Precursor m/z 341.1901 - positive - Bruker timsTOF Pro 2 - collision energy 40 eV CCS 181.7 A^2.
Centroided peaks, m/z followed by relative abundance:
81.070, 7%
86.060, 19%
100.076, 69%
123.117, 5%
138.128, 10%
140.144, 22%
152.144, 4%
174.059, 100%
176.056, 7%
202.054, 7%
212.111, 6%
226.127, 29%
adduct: [M+H]+
formula: C17H28N2O3S
groups: amide; thioether; piperidine; morpholine
smiles: O=C(CSCC(=O)N1CCCC2CCCCC21)N1CCOCC1
